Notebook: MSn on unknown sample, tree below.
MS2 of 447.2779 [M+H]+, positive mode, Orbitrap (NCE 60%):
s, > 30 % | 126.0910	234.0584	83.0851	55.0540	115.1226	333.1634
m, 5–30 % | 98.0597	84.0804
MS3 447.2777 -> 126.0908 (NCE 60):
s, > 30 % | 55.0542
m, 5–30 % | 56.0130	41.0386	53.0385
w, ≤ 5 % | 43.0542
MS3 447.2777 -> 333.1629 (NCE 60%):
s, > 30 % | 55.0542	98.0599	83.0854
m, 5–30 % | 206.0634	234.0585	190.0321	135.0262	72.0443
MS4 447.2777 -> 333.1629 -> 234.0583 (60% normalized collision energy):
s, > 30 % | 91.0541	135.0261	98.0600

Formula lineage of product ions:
C24H39N4O2S+ -(C17H27N3OS)-> C7H12NO+
C24H39N4O2S+ -(C6H14N2)-> C18H25N2O2S+ -(C6H13N)-> C12H12NO2S+
Formula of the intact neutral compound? C24H38N4O2S. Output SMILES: CCN1CCN(CCNC(=O)C2CCc3sc(C(=O)N4CCC(C)CC4)cc3C2)CC1.
